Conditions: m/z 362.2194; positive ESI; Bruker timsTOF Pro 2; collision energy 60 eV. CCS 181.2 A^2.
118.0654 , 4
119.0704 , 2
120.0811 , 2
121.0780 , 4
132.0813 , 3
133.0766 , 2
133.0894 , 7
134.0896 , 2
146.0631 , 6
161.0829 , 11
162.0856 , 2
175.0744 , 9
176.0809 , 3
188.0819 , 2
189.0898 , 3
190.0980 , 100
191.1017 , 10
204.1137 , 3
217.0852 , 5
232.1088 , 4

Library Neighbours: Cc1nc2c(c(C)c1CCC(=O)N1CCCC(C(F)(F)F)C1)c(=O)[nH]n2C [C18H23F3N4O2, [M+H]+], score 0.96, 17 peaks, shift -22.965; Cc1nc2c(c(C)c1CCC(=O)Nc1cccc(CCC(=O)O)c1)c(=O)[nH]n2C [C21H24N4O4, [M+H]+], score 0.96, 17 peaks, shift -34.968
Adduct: [M+H]+
Formula: C18H27N5O3
Precursor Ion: C18H28N5O3+
Fragments: 232.1088 C12H14N3O2+; 190.0980 C10H12N3O+; 121.0780 C7H9N2+
Groups: amide, pyridine, pyrazole
Smiles: C(NC(=O)CCc1c(C)nc2c(c1C)c(=O)[nH]n2C)C(=O)NC(C)(C)C
